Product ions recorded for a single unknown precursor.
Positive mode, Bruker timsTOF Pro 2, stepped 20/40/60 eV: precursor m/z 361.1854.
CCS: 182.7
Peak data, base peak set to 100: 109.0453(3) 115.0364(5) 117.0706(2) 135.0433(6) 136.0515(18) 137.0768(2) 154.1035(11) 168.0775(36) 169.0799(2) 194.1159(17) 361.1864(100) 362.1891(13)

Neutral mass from [M+H]+: 361.1854 - 1.0073 = 360.1781 Da.
Entry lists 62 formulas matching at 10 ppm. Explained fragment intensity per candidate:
C11H21FN10O3 -0.2 ppm, 89%
C12H25N8O3P -1.7 ppm, 86%
C16H23F3N4O2 +2.3 ppm, 89%
C14H20N10O2 +2.9 ppm, 86%
C16H26F2N4OS -3.9 ppm, 89%
Candidates C16H23F3N4O2 and C11H21FN10O3 explain the spectrum equally; C16H23F3N4O2 is correct (+2.3 ppm, RDBE 6).
Main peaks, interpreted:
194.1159 C9H15F3N+, loss of C7H9N3O2
168.0775 C7H10N3O2+, loss of C9H14F3N
109.0453 C7H6F+, loss of C9H18F2N4O2
Annotation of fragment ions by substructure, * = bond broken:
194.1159 *N1CCC(C(F)(F)F)C2(CCC2)C1
168.0775 *C(=O)Nc1ccn(CCOC)n1
Correct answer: COCCn1ccc(NC(=O)N2CCC(C(F)(F)F)C3(CCC3)C2)n1 with formula C16H23F3N4O2
